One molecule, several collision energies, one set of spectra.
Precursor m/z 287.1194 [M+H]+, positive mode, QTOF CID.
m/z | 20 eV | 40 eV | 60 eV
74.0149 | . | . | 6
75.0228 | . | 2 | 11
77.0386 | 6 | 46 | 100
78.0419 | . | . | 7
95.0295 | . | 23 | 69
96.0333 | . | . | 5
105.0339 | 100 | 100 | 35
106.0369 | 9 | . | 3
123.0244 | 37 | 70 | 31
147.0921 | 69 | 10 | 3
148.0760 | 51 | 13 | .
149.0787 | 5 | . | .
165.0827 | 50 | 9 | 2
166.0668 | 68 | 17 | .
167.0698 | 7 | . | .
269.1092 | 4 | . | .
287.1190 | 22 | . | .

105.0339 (C7H5O+) is most intense at low collision energy but is overtaken by 77.0386 (C6H5+) at high collision energy.
Q: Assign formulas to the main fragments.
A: 166.0668 C9H9FNO+, 165.0827 C9H10FN2+, 148.0760 C9H10NO+, 147.0921 C9H11N2+, 123.0244 C7H4FO+, 105.0339 C7H5O+, 95.0295 C6H4F+, 77.0386 C6H5+
Q: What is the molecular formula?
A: C16H15FN2O2
Q: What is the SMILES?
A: N(CCNC(=O)c1ccc(F)cc1)C(=O)c1ccccc1
